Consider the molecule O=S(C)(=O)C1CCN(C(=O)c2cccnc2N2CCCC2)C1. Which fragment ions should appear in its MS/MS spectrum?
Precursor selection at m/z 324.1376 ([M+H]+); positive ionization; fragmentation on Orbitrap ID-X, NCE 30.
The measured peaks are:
140.016 19 <C6H6NOS+>; 157.076 6 <C10H9N2+>; 175.087 100 <C10H11N2O+>; 251.085 3
